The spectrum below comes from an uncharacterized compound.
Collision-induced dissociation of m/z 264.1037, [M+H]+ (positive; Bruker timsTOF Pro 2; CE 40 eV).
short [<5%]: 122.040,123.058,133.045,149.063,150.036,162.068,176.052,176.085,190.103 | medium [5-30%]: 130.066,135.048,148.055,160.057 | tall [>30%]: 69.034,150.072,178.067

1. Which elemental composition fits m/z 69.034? C4H5O+
2. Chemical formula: C14H14FNO3
3. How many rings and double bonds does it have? 8
4. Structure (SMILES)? O=C(O)C1Cc2cc(F)ccc2N(C(=O)C2CC2)C1
